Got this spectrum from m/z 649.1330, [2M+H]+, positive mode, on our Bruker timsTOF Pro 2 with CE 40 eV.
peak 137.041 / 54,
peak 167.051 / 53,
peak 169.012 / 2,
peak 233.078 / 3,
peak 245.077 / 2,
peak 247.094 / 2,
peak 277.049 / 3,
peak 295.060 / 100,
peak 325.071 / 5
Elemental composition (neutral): C16H14F2O3S
Peak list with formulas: 277.049 C15H11F2OS+
Sum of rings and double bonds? 9
Structure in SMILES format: O=S(Cc1cccc(F)c1)Cc1cc(F)cc2c1OCOC2
